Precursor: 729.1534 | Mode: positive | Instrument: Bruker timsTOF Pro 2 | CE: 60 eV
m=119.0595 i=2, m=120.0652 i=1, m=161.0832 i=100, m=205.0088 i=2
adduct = [2M+H]+
formula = C19H13ClN4O2
precursor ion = C38H27Cl2N8O4+
groups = amide, phenol, benzene ring, aryl chloride
smiles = O=C(Nc1cccc(-c2nnc[nH]2)c1)c1cc(Cl)c2ccccc2c1O
